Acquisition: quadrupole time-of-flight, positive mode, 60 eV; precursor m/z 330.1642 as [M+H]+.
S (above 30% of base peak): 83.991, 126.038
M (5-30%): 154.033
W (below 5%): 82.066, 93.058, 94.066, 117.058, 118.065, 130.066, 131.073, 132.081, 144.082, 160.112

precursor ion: C18H24N3OS+
formula: C18H23N3OS
name: 2-({1-[2-(propan-2-yl)-1,3-thiazole-5-carbonyl]piperidin-4-yl}methyl)pyridine
smiles: CC(C)c1ncc(C(=O)N2CCC(Cc3ccccn3)CC2)s1
